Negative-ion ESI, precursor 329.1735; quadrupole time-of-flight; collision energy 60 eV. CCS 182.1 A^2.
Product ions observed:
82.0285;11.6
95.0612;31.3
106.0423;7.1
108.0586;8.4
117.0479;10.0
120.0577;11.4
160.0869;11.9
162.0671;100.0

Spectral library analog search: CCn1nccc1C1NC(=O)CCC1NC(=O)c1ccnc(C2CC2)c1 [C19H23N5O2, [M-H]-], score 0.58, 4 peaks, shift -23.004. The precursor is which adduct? [M-H]-. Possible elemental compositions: C16H22N6O2 (+1.1 ppm), C21H24F2O (+3.8 ppm), C20H26O4 (-7.1 ppm), C16H27FN2O2S (+9.2 ppm); 36 CHNOPSFCl formulas within 10 ppm. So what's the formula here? C16H22N6O2. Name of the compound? N-[2-(1-ethyl-1H-pyrazol-5-yl)-6-oxopiperidin-3-yl]-1,3-dimethyl-1H-pyrazole-5-carboxamide. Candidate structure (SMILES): CCn1nccc1C1NC(=O)CCC1NC(=O)c1cc(C)nn1C.
